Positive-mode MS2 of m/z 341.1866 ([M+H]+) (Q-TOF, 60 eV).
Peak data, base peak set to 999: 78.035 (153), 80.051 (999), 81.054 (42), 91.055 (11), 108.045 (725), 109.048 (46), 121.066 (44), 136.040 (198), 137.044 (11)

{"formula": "C20H24N2O3", "rdbe": "10", "smiles": "COc1ccc(C2CCCCCN2C(=O)Cn2ccccc2=O)cc1"}
